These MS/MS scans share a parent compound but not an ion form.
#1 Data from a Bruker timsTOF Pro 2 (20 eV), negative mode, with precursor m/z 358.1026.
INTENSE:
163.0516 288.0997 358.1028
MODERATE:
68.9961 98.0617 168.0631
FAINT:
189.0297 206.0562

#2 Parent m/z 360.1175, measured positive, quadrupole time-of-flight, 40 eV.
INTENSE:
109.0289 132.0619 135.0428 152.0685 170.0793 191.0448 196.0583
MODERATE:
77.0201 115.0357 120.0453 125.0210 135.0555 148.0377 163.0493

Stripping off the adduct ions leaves 359.1099 from 358.1026 as [M-H]-; 359.1102 from 360.1175 as [M+H]+.
{"formula": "C15H16F3N3O4", "fragments": "from the [M+H]+ precursor, 196.0583 C7H9F3NO2+, 191.0448 C9H7N2O3+, 152.0685 C6H9F3N+, 132.0619 C6H8F2N+, 109.0289 C6H5O2+", "smiles": "Cc1occc1-c1cc(NC(=O)N2CCC(O)(C(F)(F)F)CC2)no1", "name": "4-hydroxy-N-[5-(2-methylfuran-3-yl)-1,2-oxazol-3-yl]-4-(trifluoromethyl)piperidine-1-carboxamide"}
